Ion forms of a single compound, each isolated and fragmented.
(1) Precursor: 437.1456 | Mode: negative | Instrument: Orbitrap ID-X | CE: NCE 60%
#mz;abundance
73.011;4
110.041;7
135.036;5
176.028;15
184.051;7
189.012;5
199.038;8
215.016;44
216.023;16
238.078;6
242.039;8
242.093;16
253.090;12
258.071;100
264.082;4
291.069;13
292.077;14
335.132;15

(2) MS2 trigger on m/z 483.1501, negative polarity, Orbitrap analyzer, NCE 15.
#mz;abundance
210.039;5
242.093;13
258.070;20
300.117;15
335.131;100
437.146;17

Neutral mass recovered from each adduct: 438.1529 from 437.1456 as [M-H]-; 438.1519 from 483.1501 as [M+HCOO]-.
1. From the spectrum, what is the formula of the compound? C23H23FN4O2S
2. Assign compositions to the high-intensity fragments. from the [M+HCOO]- precursor, 437.146 C23H22FN4O2S-; 300.117 C16H18N3OS-; 258.070 C13H12N3OS-
3. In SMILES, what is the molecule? c12ccccc1N=C(SC(CC)C(=O)Nc1ccc(F)cc1)N1C(=O)C(C(C)C)N=C21
